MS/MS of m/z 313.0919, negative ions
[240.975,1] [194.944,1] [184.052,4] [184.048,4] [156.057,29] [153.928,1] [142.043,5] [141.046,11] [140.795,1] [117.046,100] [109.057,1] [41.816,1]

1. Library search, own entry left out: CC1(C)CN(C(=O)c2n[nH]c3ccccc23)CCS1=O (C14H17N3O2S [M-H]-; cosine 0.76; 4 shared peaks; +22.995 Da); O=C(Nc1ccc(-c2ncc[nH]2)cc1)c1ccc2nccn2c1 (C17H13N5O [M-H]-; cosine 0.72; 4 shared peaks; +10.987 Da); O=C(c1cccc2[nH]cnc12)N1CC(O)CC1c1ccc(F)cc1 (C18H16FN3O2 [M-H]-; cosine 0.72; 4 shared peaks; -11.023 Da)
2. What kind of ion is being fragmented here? [M-H]-
3. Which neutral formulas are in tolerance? C13H13F3N4O2 (+0.4 ppm), C14H17F2N2O2P (-1.3 ppm), C16H15FN4S (-3.1 ppm), C11H12F6N4 (+8.2 ppm); 56 CHNOPSFCl formulas within 10 ppm
4. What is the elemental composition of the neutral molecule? C13H13F3N4O2
5. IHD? 8
6. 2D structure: O=C(CC(F)(F)F)NCCNC(=O)c1[nH]nc2ccccc12
7. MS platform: Bruker timsTOF Pro 2
8. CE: 60 eV
9. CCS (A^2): 177.5
